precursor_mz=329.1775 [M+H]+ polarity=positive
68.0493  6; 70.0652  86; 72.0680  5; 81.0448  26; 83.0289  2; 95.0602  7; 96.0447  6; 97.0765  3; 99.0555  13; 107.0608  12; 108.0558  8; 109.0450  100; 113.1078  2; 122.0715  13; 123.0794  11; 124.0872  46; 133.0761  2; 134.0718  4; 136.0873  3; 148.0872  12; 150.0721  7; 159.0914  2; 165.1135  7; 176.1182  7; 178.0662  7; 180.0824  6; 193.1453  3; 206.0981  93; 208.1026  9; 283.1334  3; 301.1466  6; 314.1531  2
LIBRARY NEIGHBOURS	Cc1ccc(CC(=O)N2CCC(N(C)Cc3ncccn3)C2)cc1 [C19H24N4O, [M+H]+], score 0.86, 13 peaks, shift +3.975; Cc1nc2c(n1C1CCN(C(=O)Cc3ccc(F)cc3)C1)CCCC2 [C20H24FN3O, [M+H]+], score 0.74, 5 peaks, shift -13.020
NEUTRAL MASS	328.1699
FORMULA	C18H21FN4O
FRAGMENTS	206.0981 C12H13FNO+, 148.0872 C8H10N3+, 124.0872 C6H10N3+, 122.0715 C6H8N3+, 109.0450 C7H6F+, 107.0608 C6H7N2+, 81.0448 C4H5N2+, 70.0652 C4H8N+
DIAGNOSTIC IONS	109.0450 = fluorobenzyl, 70.0652 = pyrrolinium (proline/pyrrolidine immonium)
RDBE	10
SMILES	C1CC(N(C)Cc2ncccn2)CN1C(=O)Cc1cccc(F)c1
INSTRUMENT	Bruker timsTOF Pro 2
COLLISION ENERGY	40 eV
CCS	169.9
